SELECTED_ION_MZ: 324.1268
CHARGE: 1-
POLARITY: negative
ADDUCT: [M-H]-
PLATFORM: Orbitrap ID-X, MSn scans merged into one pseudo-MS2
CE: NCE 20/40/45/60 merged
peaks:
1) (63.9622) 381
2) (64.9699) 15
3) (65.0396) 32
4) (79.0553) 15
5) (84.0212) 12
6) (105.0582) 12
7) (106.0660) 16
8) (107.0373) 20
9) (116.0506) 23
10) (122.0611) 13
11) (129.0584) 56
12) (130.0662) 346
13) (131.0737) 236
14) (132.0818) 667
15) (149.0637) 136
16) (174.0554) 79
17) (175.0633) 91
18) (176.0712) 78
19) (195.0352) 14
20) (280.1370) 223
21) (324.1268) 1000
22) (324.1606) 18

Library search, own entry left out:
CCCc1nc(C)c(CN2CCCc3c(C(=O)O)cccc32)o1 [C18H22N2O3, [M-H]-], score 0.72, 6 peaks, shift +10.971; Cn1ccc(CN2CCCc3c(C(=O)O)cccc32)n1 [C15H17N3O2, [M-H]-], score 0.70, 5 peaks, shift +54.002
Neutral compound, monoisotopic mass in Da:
325.1348
Based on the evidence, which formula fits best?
C16H23NO4S
Key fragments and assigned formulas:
132.0818 C9H10N-, 130.0662 C9H8N-, 63.9622 O2S-
double_bond_equivalents:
6
SMILES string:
CC(C)(C)CCS(=O)(=O)Nc1ccc(C2CC2C(=O)O)cc1
